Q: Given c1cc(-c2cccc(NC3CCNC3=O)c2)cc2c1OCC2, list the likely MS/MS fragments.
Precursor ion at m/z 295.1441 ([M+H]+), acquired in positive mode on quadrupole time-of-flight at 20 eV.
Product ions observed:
238.123 999 C16H16NO+
295.145 144 C18H19N2O2+
211.099 105 C14H13NO+
267.150 58 C17H19N2O+
250.123 20 C17H16NO+
Ion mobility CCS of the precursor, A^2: 179.0
